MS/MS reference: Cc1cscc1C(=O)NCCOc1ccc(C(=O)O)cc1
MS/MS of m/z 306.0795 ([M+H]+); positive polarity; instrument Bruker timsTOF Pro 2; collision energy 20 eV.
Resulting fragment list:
{121.029 : 0.16 C7H5O2+; 125.006 : 1.00 C6H5OS+; 127.002 : 0.05; 164.071 : 0.12 C9H10NO2+; 168.048 : 0.19 C8H10NOS+}
CCS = 174.5
